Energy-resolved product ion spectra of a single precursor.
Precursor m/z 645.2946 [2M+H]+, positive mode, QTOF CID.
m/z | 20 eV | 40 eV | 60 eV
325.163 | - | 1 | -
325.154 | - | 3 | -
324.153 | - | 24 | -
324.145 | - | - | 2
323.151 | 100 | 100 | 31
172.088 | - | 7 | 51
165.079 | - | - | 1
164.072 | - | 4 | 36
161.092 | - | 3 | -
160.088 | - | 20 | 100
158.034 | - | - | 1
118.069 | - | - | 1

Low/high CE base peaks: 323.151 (C18H19N4O2+) / 160.088 (C9H10N3+).
1. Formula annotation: C18H18N4O2
2. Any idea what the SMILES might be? Cn1c(CNc2cccc3c2OCCO3)nnc1-c1ccccc1
